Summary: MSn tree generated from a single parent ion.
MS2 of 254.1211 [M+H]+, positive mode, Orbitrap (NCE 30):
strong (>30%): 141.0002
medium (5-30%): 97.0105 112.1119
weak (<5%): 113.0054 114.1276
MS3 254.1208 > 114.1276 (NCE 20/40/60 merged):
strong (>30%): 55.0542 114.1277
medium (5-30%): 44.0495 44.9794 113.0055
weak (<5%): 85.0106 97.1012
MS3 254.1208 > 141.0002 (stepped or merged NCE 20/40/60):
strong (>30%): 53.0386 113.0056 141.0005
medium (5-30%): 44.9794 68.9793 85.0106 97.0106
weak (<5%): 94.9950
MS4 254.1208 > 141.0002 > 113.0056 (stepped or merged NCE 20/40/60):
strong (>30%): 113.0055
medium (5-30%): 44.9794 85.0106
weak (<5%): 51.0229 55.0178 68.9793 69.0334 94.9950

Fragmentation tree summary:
C13H20NO2S+ -(C6H4O2S)-> C7H16N+
C13H20NO2S+ -(C7H15N)-> C6H5O2S+ -(CO)-> C5H5OS+
- Which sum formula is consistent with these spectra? C13H19NO2S
- In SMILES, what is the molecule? CC1CCCC(C)N1Cc1ccc(C(=O)O)s1
